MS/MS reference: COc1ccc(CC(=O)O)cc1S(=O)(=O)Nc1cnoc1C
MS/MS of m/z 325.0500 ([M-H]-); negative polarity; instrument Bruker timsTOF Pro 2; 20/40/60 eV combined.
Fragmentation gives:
30-100% | 185.027 [C8H9O3S-]	170.004 [C7H6O3S-]
5-30% | 281.060 [C12H13N2O4S-]	266.037 [C11H10N2O4S-]	219.077	154.009 [C7H6O2S-]	119.049 [C8H7O-]	105.034 [C7H5O-]
